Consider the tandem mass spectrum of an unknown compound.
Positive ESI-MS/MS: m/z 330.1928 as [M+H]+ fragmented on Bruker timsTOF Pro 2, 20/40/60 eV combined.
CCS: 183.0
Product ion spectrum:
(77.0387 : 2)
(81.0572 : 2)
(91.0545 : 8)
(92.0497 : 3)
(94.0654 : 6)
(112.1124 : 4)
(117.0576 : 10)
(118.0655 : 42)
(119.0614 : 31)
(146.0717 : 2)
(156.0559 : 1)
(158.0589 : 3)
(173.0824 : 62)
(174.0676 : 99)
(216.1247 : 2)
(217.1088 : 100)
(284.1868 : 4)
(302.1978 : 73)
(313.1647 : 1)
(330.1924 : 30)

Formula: C17H23N5O2
Smiles: CC(C)CC1C(=O)NCCN1C(=O)c1cc(-c2ccn(C)c2)[nH]n1
